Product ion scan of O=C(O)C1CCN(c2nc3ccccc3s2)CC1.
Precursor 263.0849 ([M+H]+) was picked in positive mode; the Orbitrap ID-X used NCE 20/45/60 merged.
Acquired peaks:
263.0843: 100.0
245.0740: 6.0
217.0793: 23.1
189.0479: 16.1
163.0323: 58.1
136.0213: 10.1
67.0540: 4.0
55.0541: 4.4
